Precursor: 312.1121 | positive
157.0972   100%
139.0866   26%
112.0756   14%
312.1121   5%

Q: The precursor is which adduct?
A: [M+H]+
Q: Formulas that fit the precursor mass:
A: C12H23ClNO4P (-1.6 ppm), C7H17F4N5O2S (+2.9 ppm), C11H21NO7S (+3.1 ppm), C14H18ClN3O3 (+3.7 ppm); 19 CHNOPSFCl formulas within 5 ppm
Q: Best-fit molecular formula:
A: C14H18ClN3O3
Q: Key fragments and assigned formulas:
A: 157.0972 C7H13N2O2+; 139.0866 C7H11N2O+; 112.0756 C6H10NO+
Q: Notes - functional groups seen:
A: amide; alcohol; tertiary amine; benzene ring; piperidine; aryl chloride
Q: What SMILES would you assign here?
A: NC(=O)C1(O)CCCN(CC(=O)Nc2ccccc2Cl)C1
Q: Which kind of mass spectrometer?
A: Orbitrap ID-X
Q: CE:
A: NCE 30%
